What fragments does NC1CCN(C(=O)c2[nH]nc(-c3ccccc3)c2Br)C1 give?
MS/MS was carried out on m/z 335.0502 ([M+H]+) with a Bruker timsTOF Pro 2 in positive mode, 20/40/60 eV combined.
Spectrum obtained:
114.047 15
115.043 12
142.050 14
192.966 11
193.961 18
248.966 95 C10H6BrN2O+
289.009 12 C12H10BrN4+
335.050 100 C14H16BrN4O+
Ion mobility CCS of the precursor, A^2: 166.7
